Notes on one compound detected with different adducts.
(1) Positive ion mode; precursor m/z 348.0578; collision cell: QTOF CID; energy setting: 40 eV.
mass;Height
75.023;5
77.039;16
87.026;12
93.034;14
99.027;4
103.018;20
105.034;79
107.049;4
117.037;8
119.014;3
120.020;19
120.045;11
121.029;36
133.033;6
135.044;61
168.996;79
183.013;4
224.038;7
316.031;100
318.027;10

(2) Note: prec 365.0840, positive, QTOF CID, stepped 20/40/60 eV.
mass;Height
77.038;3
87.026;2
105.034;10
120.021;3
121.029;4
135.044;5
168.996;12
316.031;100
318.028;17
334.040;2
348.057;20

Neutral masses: 347.0505 from 348.0578 as [M+H]+, 347.0502 from 365.0840 as [M+NH4]+.
MolecularFormula: C13H17NO6S2. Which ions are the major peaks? from the [M+H]+ precursor, 316.031 C12H14NO5S2+; 168.996 C7H5O3S+; 135.044 C8H7O2+; 121.029 C7H5O2+; 105.034 C7H5O+. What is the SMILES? C1(CNS(=O)(=O)c2cccc(C(=O)OC)c2)CCS(=O)(=O)C1.
